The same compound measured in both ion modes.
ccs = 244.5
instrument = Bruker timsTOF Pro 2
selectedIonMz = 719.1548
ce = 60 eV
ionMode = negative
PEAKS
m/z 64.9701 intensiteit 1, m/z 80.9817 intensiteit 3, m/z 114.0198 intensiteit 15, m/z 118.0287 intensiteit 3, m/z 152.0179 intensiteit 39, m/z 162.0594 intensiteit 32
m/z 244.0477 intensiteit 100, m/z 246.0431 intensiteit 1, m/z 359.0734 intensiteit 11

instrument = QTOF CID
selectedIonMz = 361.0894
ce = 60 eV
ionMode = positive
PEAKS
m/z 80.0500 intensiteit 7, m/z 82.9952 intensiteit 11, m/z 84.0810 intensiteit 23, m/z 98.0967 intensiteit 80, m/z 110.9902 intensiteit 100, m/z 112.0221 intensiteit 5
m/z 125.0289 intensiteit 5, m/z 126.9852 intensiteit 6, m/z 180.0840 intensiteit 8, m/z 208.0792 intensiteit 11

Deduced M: 360.0810 from 719.1548 as [2M-H]-; 360.0821 from 361.0894 as [M+H]+.
- Neutral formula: C14H20N2O5S2
- Major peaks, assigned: from the [2M-H]- precursor, 244.0477 C10H14NO2S2-; 162.0594 C6H12NO2S-; 152.0179 C7H6NOS-; 114.0198 C4H4NO3-
- Annotation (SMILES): CC1CCN(S(=O)(=O)c2ccc(C(=O)NC(C)C(=O)O)s2)CC1
